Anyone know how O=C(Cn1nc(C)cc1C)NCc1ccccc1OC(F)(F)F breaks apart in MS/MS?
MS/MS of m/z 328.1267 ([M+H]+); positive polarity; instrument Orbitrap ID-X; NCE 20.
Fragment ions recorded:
328.1264:100[C15H17F3N3O2+] 137.0705:25[C7H9N2O+] 175.0364:24[C8H6F3O+] 283.1055:8 109.0758:8[C6H9N2+]
